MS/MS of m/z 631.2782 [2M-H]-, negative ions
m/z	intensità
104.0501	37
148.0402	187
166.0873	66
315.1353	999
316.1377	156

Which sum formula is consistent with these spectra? C17H20N2O4. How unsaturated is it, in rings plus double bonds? 9. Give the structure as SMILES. O=C(O)C(Cc1ccncc1)NC(=O)C12CC1COC21CCC1. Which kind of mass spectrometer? Bruker timsTOF Pro 2. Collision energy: 20/40/60 eV combined. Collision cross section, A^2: 256.3.
